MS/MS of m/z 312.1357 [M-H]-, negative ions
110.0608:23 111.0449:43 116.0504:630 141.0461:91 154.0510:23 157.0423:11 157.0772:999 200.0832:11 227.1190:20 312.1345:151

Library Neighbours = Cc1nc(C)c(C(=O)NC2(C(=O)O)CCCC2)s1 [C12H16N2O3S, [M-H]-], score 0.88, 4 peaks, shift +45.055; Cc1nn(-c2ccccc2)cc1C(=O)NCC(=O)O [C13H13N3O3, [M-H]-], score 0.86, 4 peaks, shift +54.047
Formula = C17H19N3O3
Fragments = 157.0772 C10H9N2-; 141.0461 C9H5N2-; 111.0449 C6H7O2-
Rdbe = 10
Groups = carboxylic acid; amide; benzene ring; pyrazole
Smiles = Cc1nn(-c2ccccc2)cc1C(=O)NC1CCC(C(=O)O)C1
Instrument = Bruker timsTOF Pro 2
Collision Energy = 40 eV
Ccs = 181.4
